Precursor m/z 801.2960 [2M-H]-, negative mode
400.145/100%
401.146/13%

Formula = C19H23N5O3S
Instrument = Bruker timsTOF Pro 2
Collision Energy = 40 eV
Ccs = 270.9
